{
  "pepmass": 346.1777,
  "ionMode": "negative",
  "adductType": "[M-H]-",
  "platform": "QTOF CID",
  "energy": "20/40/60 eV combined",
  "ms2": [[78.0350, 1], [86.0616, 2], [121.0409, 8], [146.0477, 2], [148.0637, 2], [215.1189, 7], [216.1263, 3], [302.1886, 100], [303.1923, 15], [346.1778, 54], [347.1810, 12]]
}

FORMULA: C18H25N3O4
SMILES: CC(NC(=O)c1ccc(C(=O)O)cn1)C1(N2CCOCC2)CCCC1
